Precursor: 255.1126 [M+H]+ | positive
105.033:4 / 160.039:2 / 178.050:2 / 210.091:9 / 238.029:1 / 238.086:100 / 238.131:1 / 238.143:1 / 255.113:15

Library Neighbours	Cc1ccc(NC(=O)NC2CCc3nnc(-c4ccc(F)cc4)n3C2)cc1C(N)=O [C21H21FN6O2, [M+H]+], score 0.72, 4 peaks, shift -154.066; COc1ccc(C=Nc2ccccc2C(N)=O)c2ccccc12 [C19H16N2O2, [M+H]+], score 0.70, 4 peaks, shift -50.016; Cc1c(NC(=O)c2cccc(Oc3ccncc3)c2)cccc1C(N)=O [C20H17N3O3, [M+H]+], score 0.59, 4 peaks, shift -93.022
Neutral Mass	254.1055
Candidate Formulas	C15H14N2O2 (-0.8 ppm), C6H16FN6O2P (-1.2 ppm), C8H14N8S (-3.5 ppm); 10 CHNOPSFCl formulas within 5 ppm
Formula	C15H14N2O2
Class	Benzene and substituted derivatives / Benzophenones
Name	Nepafenac
Smiles	NC(=O)Cc1cccc(C(=O)c2ccccc2)c1N
Instrument	Orbitrap ID-X
Collision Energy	15% (normalized)
